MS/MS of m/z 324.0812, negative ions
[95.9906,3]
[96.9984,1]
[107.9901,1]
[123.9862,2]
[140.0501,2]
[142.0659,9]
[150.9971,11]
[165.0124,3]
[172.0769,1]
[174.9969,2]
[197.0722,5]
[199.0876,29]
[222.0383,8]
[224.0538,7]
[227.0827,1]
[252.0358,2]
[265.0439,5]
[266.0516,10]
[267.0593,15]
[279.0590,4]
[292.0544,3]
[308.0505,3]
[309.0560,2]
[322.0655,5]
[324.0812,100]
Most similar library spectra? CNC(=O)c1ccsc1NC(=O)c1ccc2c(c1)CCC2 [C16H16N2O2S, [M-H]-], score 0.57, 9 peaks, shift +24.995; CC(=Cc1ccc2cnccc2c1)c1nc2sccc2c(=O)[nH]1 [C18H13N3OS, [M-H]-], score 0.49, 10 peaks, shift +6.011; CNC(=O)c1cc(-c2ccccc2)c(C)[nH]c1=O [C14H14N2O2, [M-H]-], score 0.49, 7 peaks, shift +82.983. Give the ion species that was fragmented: [M-H]-. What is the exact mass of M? 325.0885. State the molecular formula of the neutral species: C17H15N3O2S. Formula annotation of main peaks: 267.0593 C15H11N2OS-; 266.0516 C15H10N2OS-; 150.9971 C6H3N2OS-. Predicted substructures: amide; benzene ring; thiophene; pyrimidine. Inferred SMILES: CNC(=O)c1ccc(C=C(C)c2nc3sccc3c(=O)[nH]2)cc1. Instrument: Bruker timsTOF Pro 2. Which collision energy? 40 eV. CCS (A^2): 197.8.
